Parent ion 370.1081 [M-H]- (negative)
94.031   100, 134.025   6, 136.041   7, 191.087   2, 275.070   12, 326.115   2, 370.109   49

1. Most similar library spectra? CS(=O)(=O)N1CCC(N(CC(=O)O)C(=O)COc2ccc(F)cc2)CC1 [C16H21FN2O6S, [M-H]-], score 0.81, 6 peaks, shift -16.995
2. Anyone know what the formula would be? C15H21N3O6S
3. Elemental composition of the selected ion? C15H20N3O6S-
4. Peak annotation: 275.070 C10H15N2O5S-; 136.041 C7H6NO2-; 134.025 C7H4NO2-; 94.031 C5H4NO-
5. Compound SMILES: CS(=O)(=O)N1CCC(N(CC(=O)O)C(=O)COc2cccnc2)CC1
6. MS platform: Bruker timsTOF Pro 2
7. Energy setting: 20 eV
8. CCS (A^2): 182.1
